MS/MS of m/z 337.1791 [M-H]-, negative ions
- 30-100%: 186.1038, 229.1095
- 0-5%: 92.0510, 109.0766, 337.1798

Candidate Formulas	C17H35ClS2 (-1.5 ppm), C18H22N6O (+2.6 ppm), C20H28F2S (-4.7 ppm); 35 CHNOPSFCl formulas within 10 ppm
Formula	C18H22N6O
Rdbe	11
Groups	amide, pyridine, imidazole, pyrazole
Smiles	Cc1nc(CNC(=O)c2cnn(-c3ccccn3)c2C(C)C)[nH]c1C
Instrument	Bruker timsTOF Pro 2
Collision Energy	20 eV
Ccs	193.8
